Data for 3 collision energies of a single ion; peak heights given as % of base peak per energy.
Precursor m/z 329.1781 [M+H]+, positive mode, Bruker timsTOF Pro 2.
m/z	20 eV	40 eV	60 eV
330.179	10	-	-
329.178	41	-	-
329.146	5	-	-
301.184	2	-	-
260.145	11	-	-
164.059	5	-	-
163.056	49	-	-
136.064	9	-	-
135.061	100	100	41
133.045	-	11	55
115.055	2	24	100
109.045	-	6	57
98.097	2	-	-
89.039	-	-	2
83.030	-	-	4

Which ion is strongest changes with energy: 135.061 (C9H8F+) at the low end, 115.055 (C9H7+) at the high end.
FRAGMENTS	260.145 C16H19FNO+; 163.056 C10H8FO+; 135.061 C9H8F+; 133.045 C9H6F+; 115.055 C9H7+; 109.045 C7H6F+
FORMULA	C18H21FN4O
SMILES	O=C(N1CCC(Cn2cncn2)CC1)C1(c2ccccc2F)CC1
